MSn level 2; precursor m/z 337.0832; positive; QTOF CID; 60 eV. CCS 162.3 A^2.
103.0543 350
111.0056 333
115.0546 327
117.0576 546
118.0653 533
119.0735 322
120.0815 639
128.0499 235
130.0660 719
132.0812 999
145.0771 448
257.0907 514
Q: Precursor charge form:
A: [M+H]+
Q: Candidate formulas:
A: C13H15F3N2O3S (+1.1 ppm), C9H22FN2O4PS2 (+4.9 ppm), C11H22Cl2O7 (+5.0 ppm); 105 CHNOPSFCl formulas within 10 ppm
Q: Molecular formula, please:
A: C13H15F3N2O3S
Q: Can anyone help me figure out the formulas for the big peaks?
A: 132.0812 C9H10N+; 118.0653 C8H8N+; 117.0576 C8H7N+
Q: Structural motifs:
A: amide; sulfonamide; benzene ring; trifluoromethyl
Q: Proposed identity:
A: 3,3,3-trifluoro-N-(2-methanesulfonyl-1,2,3,4-tetrahydroisoquinolin-5-yl)propanamide
Q: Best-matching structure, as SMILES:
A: O=S(C)(=O)N1CCc2c(cccc2NC(=O)CC(F)(F)F)C1
